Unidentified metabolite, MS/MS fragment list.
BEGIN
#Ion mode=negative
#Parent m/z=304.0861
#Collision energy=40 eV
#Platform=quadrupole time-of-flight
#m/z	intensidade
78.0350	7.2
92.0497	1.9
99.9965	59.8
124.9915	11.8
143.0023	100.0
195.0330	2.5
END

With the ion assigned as [M-H]-, the free molecule has mass 304.0861 + 1.0073 = 305.0934.
Of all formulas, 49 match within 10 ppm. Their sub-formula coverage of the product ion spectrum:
C10H13F2N5O4 -0.6 ppm, 100%
C15H16ClN3O2 +0.9 ppm, 100%
C8H16ClN9S -1.4 ppm, 100%
C14H16N3O3P +1.5 ppm, 100%
C10H17Cl2N7 +3.7 ppm, 100%
Fragment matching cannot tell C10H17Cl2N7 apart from C15H16ClN3O2; the correct formula is C15H16ClN3O2 (+0.9 ppm, RDBE 9).
Can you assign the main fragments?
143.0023 C5H4ClN2O-, loss of C10H11NO
124.9915 C5H2ClN2-, loss of C10H13NO2
99.9965 C4H3ClN-, loss of C11H12N2O2
78.0350 C5H4N-, loss of C10H11ClN2O2
Fragment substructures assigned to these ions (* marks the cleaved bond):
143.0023 *NC(=O)c1cc(Cl)c[nH]1
99.9965 *c1cc(Cl)c[nH]1
78.0350 *c1ccncc1
Assigned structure O=C(NC1CCCOC1c1ccncc1)c1cc(Cl)c[nH]1; molecular formula C15H16ClN3O2.
